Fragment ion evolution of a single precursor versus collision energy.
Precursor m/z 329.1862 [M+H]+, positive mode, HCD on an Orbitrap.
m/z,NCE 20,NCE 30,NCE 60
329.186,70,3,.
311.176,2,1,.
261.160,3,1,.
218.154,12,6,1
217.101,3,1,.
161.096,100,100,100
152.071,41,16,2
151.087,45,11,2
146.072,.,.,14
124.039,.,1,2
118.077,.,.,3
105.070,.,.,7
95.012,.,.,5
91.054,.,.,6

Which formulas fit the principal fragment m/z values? 218.154 C14H20NO+, 161.096 C11H13O+, 152.071 C8H10NO2+, 151.087 C8H11N2O+, 146.072 C10H10O+. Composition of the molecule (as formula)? C19H24N2O3. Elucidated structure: CC(C)(C)c1ccc(C(=O)NCCCNC(=O)c2ccco2)cc1.
